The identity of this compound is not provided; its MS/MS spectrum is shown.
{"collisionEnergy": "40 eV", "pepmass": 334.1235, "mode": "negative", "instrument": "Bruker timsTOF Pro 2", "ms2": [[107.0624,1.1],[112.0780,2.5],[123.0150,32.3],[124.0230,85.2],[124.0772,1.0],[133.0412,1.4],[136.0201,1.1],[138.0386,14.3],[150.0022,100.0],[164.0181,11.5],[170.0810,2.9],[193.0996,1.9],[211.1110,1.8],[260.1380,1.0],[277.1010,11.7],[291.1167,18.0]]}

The [M-H]- assignment implies a neutral mass of 334.1235 + 1.0073 = 335.1308 Da.
57 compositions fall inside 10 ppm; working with C16H21N3O3S (+1.2 ppm; RDBE 8).
Assign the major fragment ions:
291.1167 C15H19N2O2S-, loss of isocyanic acid (CHNO)
277.1010 C14H17N2O2S-, loss of C2H3NO
164.0181 C8H6NOS-, loss of C8H14N2O2
150.0022 C7H4NOS-, loss of C9H16N2O2
138.0386 C7H8NS-, loss of C9H12N2O3
124.0230 C6H6NS-, loss of C10H14N2O3
123.0150 C6H5NS-, loss of C10H15N2O3
Each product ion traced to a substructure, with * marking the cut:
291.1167 *CSc1ccccc1NC(=O)CN1CCCCCC1=O
277.1010 *Sc1ccccc1NC(=O)CN1CCCCCC1=O
164.0181 *c1ccccc1SCC(N)=O
150.0022 *Sc1ccccc1NC(*)=O
Record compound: 2-({2-[2-(2-oxoazepan-1-yl)acetamido]phenyl}sulfanyl)acetamide [C16H21N3O3S] NC(=O)CSc1ccccc1NC(=O)CN1CCCCCC1=O
